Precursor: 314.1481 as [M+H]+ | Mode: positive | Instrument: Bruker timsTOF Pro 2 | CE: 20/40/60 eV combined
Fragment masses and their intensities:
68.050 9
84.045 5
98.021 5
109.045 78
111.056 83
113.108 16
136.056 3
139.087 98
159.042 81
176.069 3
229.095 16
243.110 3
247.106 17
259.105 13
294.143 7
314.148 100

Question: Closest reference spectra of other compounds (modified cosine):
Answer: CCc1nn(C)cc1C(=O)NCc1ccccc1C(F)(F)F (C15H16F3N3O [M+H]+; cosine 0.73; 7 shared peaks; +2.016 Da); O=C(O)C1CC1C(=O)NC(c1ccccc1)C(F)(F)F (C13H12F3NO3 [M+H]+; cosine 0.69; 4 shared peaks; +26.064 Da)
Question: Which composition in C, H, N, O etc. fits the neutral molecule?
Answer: C15H18F3N3O
Question: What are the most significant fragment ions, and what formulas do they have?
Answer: 159.042 C8H6F3+; 139.087 C7H11N2O+; 111.056 C5H7N2O+
Question: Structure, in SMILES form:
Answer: C(F)(F)(F)C(NC(=O)N(CC)CC(C)C#N)c1ccccc1
Question: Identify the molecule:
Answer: 3-(2-cyano-2-methylethyl)-3-ethyl-1-(2,2,2-trifluoro-1-phenylethyl)urea
